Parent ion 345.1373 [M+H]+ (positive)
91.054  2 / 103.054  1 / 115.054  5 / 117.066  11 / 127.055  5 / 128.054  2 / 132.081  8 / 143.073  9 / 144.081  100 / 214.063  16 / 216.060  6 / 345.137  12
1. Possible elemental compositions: C19H21ClN2O2 (+2.5 ppm), C9H18F6N4O3 (+5.0 ppm), C13H26Cl2N2O4 (+8.9 ppm); 72 CHNOPSFCl formulas within 10 ppm
2. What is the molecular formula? C19H21ClN2O2
3. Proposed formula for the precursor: C19H22ClN2O2+
4. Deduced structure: OC(CNCCc1c[nH]c2ccccc12)COc1ccc(Cl)cc1
5. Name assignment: 1-(4-chlorophenoxy)-3-{[2-(1H-indol-3-yl)ethyl]amino}propan-2-ol
6. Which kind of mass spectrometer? Bruker timsTOF Pro 2
7. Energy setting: 20/40/60 eV combined
8. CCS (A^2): 179.1
